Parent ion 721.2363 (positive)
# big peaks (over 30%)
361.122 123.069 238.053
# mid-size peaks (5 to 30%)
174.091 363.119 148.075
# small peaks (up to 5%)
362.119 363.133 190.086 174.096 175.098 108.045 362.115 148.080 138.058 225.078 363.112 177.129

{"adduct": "[2M+H]+", "formula": "C18H20N2O4S", "fragments": "361.122 C18H21N2O4S+, 238.053 C11H12NO3S+, 174.091 C11H12NO+, 148.075 C9H10NO+, 108.045 C6H6NO+", "smiles": "COc1ccccc1NS(=O)(=O)c1ccc2c(c1)CCCN2C(C)=O", "instrument": "Bruker timsTOF Pro 2", "collision_energy": "20/40/60 eV combined", "ccs": "263.9"}
